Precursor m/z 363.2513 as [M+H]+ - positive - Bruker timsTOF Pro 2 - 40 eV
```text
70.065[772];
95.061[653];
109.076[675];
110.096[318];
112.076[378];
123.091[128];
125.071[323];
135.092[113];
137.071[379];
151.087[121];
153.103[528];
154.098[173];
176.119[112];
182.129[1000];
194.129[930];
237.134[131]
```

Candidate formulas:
C20H33F3O2 (+2.1 ppm), C18H30N6O2 (+2.8 ppm), C22H34O4 (-4.7 ppm), C15H34N6O2S (-6.5 ppm), C18H32F6 (+8.8 ppm); 23 CHNOPSFCl formulas within 10 ppm
State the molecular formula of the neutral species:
C18H30N6O2
Compound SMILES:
CN1CCOC(CNC(=O)NCC2CCN2C2CC2)C1c1cnn(C)c1
